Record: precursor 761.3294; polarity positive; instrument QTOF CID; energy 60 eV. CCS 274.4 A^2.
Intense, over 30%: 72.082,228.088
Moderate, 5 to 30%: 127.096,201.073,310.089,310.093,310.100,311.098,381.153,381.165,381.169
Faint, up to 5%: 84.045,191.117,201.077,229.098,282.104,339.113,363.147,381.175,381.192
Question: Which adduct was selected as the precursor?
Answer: [2M+H]+
Question: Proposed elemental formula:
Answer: C19H20N6O3
Question: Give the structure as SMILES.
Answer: c12cnn(-c3ccc(NC(=O)C4CC(=O)N(CCC)C4)cc3)c1nc[nH]c2=O
